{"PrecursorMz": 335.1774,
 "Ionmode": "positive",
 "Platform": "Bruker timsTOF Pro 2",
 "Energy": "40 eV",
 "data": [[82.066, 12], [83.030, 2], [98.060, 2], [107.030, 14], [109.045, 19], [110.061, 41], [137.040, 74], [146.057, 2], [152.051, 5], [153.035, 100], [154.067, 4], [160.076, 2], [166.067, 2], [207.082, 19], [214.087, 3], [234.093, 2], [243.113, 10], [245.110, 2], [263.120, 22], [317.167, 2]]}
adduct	[M+H]+
formula	C18H23FN2O3
precursor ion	C18H24FN2O3+
fragments	263.120 C14H16FN2O2+; 207.082 C12H12FO2+; 153.035 C8H6FO2+; 137.040 C8H6FO+; 109.045 C7H6F+
groups	amide; lactam; benzene ring; aryl fluoride
smiles	N1C(=O)CCC1CCNC(=O)c1ccc(F)c(COCC2CC2)c1
name	3-[(cyclopropylmethoxy)methyl]-4-fluoro-N-[2-(5-oxopyrrolidin-2-yl)ethyl]benzamide
